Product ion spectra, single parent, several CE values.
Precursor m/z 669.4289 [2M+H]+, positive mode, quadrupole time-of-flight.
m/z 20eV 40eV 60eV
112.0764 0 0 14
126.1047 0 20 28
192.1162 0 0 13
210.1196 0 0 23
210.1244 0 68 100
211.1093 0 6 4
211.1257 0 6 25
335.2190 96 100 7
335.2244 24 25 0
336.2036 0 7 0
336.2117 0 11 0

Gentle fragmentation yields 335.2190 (C16H27N6O2+) as the main ion, while stronger fragmentation makes 210.1244 (C10H16N3O2+) the main ion.
1. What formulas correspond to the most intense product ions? 335.2190 C16H27N6O2+; 210.1244 C10H16N3O2+; 112.0764 C6H10NO+
2. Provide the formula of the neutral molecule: C16H26N6O2
3. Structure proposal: CCCn1c(C)nnc1CN1CCCC(O)(Cc2nc(C)no2)C1
